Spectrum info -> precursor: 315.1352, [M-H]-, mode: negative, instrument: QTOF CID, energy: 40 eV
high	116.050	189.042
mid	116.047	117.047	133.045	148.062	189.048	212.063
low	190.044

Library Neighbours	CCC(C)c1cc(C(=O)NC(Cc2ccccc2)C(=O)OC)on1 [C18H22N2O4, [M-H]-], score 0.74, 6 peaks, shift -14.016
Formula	C17H20N2O4
Rdbe	9
Smiles	COC(=O)C(Cc1ccccc1)NC(=O)c1cc(C(C)C)no1
